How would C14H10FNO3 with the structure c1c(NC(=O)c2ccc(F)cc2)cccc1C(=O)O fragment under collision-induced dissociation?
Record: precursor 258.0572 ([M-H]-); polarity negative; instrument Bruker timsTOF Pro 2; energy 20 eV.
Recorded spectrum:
95.031 (5)(C6H4F-) 138.036 (15)(C7H5FNO-) 214.068 (100)(C13H9FNO-) 258.058 (48)(C14H9FNO3-)
CCS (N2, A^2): 155.2
